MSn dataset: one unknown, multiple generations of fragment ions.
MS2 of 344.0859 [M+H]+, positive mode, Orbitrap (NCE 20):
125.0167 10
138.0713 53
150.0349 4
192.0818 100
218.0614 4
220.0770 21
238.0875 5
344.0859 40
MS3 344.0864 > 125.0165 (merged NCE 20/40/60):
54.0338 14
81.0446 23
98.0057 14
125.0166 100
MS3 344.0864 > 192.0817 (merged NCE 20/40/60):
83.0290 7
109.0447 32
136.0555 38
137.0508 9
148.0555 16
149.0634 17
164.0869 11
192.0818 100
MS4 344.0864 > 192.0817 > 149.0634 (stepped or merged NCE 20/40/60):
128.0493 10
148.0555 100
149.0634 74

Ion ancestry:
C17H15FN3O2S+ -(C12H10FNO2)-> C5H5N2S+
C17H15FN3O2S+ -(C6H4N2OS)-> C11H11FNO+ -(C2H3O)-> C9H8FN+
Formula	C17H14FN3O2S
Smiles	Cc1ccc(N2CC(c3nc(-c4cccs4)no3)CC2=O)cc1F
